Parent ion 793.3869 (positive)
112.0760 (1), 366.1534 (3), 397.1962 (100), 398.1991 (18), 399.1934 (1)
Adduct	[2M+H]+
Formula	C20H29FN2O3S
Smiles	CN=S1(=O)CCC2(CC1)CN(C(=O)C(C)CCc1ccccc1F)CCO2
Instrument	Bruker timsTOF Pro 2
Collision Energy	stepped 20/40/60 eV
Ccs	270.8
